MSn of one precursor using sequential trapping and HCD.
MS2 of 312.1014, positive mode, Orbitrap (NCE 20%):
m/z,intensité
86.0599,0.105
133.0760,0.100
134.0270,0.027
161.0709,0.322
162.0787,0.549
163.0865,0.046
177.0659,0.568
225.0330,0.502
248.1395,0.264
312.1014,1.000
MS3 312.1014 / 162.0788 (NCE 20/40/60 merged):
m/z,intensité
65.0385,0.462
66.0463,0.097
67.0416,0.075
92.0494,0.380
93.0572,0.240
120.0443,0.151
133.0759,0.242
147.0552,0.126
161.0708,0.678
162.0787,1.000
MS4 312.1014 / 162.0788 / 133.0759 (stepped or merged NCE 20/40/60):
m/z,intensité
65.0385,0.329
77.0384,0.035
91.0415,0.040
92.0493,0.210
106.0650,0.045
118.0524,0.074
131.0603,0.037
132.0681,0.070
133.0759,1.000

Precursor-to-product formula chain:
C13H18N3O4S+, minus C4H8NO3S gives C9H10N2O+, minus CHO gives C8H9N2+
Name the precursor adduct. [M+H]+
Deduce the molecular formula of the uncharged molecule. C13H17N3O4S
Report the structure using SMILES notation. Cc1[nH]nc(-c2ccc(S(=O)(=O)N3CCOCC3)o2)c1C
State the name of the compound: 4-{[5-(3,4-DIMETHYL-1H-PYRAZOL-5-YL)FURAN-2-YL]SULFONYL}MORPHOLINE
